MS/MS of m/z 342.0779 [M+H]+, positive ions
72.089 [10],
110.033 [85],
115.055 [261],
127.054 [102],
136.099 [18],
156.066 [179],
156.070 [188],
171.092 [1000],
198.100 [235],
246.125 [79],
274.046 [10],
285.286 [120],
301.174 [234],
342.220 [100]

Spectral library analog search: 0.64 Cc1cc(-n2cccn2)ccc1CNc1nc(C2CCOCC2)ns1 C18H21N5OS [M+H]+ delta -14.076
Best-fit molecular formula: C15H17Cl2N3O2
Candidate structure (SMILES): c1(Cl)cc(Cl)c2c(c1)CN(Cc1nc(C(C)OC)no1)CC2
Instrument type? Bruker timsTOF Pro 2
Energy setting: stepped 20/40/60 eV
Collision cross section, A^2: 195.1
